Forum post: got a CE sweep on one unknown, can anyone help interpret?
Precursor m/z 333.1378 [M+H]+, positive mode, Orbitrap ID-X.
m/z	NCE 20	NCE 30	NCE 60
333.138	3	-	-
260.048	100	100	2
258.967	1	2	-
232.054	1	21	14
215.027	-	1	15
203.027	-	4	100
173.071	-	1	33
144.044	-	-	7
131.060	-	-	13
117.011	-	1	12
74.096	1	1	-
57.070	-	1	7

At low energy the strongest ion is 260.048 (C12H10N3O2S+), but at high energy 203.027 (C10H7N2OS+) outgrows it.
Q: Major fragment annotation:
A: 260.048 C12H10N3O2S+; 232.054 C11H10N3OS+; 215.027 C11H7N2OS+; 203.027 C10H7N2OS+; 173.071 C10H9N2O+
Q: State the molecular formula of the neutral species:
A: C16H20N4O2S
Q: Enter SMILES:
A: CC(C)(C)NC(=O)CSc1nc(=O)c(-c2ccccc2)c(N)[nH]1
